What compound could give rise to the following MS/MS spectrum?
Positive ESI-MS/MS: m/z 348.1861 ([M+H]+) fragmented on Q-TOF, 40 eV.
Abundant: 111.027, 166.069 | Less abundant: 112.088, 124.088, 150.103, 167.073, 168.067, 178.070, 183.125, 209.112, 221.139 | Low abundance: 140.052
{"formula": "C17H25N5OS", "smiles": "c1(C)[nH]nc(C)c1NC(=O)CN(C)C1CCCc2nc(CC)sc21"}
